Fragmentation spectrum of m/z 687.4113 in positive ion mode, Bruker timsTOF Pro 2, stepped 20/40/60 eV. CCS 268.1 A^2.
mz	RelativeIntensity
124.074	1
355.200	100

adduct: [2M+Na]+
formula: C19H28N2O3
smiles: Cc1ccc(C2(CNC(=O)NCC3(O)CCC3)CCOCC2)cc1
